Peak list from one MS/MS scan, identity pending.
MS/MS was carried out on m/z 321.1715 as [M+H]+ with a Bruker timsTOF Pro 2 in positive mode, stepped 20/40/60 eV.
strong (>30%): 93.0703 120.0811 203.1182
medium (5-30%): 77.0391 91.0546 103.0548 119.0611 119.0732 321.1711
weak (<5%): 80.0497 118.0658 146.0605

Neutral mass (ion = [M+H]+): 321.1715 - 1.0073 = 320.1642 Da.
Accurate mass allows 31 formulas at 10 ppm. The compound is C19H20N4O (+1.6 ppm, 12 rings plus double bonds).
Annotated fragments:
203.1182 C12H15N2O+, loss of C7H6N2
120.0811 C8H10N+, loss of C11H11N3O
119.0732 C8H9N+, loss of C11H12N3O
119.0611 C7H7N2+, loss of C12H14N2O
93.0703 C7H9+, loss of C12H12N4O
91.0546 C7H7+, loss of C12H14N4O; benzyl/tropylium
77.0391 C6H5+, loss of C13H16N4O; phenyl
These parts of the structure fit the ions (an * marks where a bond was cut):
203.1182 *Cc1ccc(CNC(=O)NCC=C)cc1
120.0811 *Cc1ccc(CN*)cc1
119.0732 *Cc1ccc(CN*)cc1
119.0611 *n1cnc2ccccc21
The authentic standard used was 1-({4-[(1H-1,3-benzodiazol-1-yl)methyl]phenyl}methyl)-3-(prop-2-en-1-yl)urea, C19H20N4O, SMILES C=CCNC(=O)NCc1ccc(Cn2cnc3ccccc32)cc1.
